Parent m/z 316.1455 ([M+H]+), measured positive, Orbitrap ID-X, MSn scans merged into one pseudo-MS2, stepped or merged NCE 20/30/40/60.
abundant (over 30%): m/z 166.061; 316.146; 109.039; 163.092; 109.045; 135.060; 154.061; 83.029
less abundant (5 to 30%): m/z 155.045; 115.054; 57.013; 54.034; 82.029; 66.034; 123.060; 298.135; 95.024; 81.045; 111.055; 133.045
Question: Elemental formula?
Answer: C17H18FN3O2
Question: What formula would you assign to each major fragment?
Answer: 166.061 C7H8N3O2+; 163.092 C11H12F+; 109.039 C5H5N2O+
Question: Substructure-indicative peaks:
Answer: 109.045 = fluorobenzyl
Question: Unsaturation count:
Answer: 10
Question: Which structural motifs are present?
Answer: amide, methoxy, benzene ring, pyrrolidine, pyrimidine, aryl fluoride
Question: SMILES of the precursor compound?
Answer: COc1nccc(C(=O)N2CCCC2Cc2cccc(F)c2)n1
